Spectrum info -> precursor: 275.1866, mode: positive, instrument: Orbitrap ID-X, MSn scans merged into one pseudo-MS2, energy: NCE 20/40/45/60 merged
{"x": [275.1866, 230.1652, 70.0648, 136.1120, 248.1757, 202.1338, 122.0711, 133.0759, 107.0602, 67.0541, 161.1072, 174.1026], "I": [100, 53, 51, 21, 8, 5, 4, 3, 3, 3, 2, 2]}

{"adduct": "[M+H]+", "formula": "C15H22N4O", "fragments": "248.1757 C14H22N3O+, 230.1652 C14H20N3+, 202.1338 C12H16N3+, 136.1120 C9H14N+, 70.0648 C4H8N+", "neutral_losses": "CHN (hydrogen cyanide) to 248.1757, CH3NO (formamide (or NH3 + CO)) to 230.1652", "smiles": "NC(=O)c1cc(N2CCC(C3CCCN3)CC2)ccn1"}
